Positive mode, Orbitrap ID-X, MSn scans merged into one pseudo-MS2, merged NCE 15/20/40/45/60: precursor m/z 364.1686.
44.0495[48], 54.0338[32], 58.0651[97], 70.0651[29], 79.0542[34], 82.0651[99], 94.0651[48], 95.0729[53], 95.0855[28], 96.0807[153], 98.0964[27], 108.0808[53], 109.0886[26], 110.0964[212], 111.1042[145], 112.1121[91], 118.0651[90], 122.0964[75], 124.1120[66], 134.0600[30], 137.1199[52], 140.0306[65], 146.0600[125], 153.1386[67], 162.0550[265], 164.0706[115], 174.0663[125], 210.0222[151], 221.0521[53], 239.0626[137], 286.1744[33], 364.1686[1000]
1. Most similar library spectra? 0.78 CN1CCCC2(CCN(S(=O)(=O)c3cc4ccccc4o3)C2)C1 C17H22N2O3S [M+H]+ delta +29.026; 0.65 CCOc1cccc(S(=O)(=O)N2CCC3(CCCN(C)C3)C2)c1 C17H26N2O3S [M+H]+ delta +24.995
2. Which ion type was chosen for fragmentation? [M+H]+
3. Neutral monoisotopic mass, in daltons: 363.1617
4. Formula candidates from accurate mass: C16H27F2N3S2 (-0.3 ppm), C18H25N3O3S (-0.9 ppm), C19H26NO4P (+3.8 ppm); 34 CHNOPSFCl formulas within 5 ppm
5. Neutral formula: C18H25N3O3S
6. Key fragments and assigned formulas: 210.0222 C9H8NO3S+, 146.0600 C9H8NO+, 112.1121 C7H14N+, 111.1042 C7H13N+, 110.0964 C7H12N+, 96.0807 C6H10N+, 82.0651 C5H8N+, 58.0651 C3H8N+
7. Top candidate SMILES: C1N(S(=O)(=O)c2ccc3c(c2)CCC(=O)N3)CCC12CCCN(C)C2
